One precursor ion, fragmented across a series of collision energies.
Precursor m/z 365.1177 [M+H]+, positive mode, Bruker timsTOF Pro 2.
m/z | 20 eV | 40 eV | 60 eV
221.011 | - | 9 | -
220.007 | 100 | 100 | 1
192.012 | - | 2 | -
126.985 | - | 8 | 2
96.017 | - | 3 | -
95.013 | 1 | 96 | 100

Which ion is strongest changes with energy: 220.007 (C10H6NO3S+) at the low end, 95.013 (C5H3O2+) at the high end.
Top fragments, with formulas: 220.007 C10H6NO3S+, 95.013 C5H3O2+
Suggest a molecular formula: C17H20N2O5S
Compound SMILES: COC(=O)C(CC(C)C)NC(=O)c1ccc(NC(=O)c2ccco2)s1
Compound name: methyl 2-{[5-(furan-2-amido)thiophen-2-yl]formamido}-4-methylpentanoate
